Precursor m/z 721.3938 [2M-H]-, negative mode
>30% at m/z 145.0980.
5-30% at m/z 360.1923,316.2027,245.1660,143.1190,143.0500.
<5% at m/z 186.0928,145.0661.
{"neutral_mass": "361.2002", "formula": "C19H27N3O4", "fragments": "360.1923 C19H26N3O4-; 145.0980 C6H13N2O2-; 143.0500 C10H7O-", "name": "2-[2-(2-acetyl-1,2,3,4-tetrahydroisoquinolin-1-yl)-N-[2-(dimethylamino)ethyl]acetamido]acetic acid", "smiles": "CC(=O)N1CCc2ccccc2C1CC(=O)N(CCN(C)C)CC(=O)O", "instrument": "Bruker timsTOF Pro 2", "collision_energy": "60 eV", "ccs": "266.2"}
